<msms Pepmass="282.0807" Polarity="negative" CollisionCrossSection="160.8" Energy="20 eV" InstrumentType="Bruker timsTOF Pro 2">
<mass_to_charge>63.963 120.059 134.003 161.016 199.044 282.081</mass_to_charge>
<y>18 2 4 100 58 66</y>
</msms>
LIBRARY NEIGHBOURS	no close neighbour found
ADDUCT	[M-H]-
NEUTRAL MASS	283.0878
FORMULA	C13H17NO4S
SMILES	COc1cccc(CS(=O)(=O)CC(=O)NC2CC2)c1
